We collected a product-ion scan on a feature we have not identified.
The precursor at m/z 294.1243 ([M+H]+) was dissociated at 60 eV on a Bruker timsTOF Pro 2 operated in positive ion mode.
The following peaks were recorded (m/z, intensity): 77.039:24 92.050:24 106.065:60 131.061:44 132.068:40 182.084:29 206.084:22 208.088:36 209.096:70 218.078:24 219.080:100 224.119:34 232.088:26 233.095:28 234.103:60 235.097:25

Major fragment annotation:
234.103 C15H12N3+, 224.119 C14H14N3+, 208.088 C13H10N3+, 131.061 C8H7N2+, 106.065 C7H8N+
The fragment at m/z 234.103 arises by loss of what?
C2H4O2
Which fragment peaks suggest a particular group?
77.039 = phenyl
Proposed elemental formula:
C17H15N3O2
What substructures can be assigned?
amide, phenol, benzene ring
Assigned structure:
c1ccc2nc(O)c(-c3cccc(C)c3NC(C)=O)nc2c1
